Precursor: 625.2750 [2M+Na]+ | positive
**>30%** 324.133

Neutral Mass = 301.1426
Formula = C16H19N3O3
Instrument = Bruker timsTOF Pro 2
Collision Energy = stepped 20/40/60 eV
Ccs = 246.1
